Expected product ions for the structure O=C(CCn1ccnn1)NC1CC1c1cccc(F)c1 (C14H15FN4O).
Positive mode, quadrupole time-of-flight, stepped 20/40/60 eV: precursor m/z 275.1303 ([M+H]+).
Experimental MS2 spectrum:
'83.030','0.030'
'89.039','0.022'
'109.045','0.312' C7H6F+
'115.055','0.550' C9H7+
'133.045','0.306' C9H6F+
'135.061','1.000' C9H8F+
'188.088','0.030' C12H11FN+
'206.098','0.571' C12H13FNO+
'275.131','0.076' C14H16FN4O+
